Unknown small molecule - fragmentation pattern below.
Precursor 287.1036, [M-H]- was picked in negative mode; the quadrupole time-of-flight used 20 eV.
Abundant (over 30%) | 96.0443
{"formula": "C15H16N2O4", "smiles": "c12ccccc1OCCN(Cc1ncc(C)o1)C2C(=O)O"}
